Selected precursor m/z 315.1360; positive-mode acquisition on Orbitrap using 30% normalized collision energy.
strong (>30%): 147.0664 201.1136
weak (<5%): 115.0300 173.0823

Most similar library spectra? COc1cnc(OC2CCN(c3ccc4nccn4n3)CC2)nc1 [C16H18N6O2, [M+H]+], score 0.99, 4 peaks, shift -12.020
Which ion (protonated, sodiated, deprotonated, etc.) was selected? [M+H]+
Neutral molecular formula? C15H15FN6O
Annotated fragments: 201.1136 C11H13N4+; 147.0664 C7H7N4+
Can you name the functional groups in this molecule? piperidine; pyrazole; pyrimidine; aryl fluoride
Connectivity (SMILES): Fc1cnc(OC2CCN(c3nccn4nccc34)CC2)nc1
